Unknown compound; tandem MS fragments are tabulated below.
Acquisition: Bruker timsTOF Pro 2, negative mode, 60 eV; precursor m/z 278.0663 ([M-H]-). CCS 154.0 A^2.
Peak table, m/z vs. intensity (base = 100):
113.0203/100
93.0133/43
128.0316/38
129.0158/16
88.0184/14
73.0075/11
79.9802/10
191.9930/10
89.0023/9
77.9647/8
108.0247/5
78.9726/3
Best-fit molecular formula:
C11H15F2NO3S
Which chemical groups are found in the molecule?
alcohol, sulfonamide, benzene ring, aryl fluoride
Deduced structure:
CCC(CCO)NS(=O)(=O)c1ccc(F)c(F)c1
What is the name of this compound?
3,4-difluoro-N-(1-hydroxypentan-3-yl)benzene-1-sulfonamide
